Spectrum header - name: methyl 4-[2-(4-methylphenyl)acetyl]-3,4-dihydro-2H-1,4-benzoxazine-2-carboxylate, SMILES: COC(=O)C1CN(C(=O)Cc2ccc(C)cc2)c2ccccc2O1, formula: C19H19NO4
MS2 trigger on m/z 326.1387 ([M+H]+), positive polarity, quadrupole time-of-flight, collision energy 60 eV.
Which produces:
s, > 30 %: 105.0702
m, 5–30 %: 77.0388, 79.0543, 103.0547, 106.0654, 134.0606
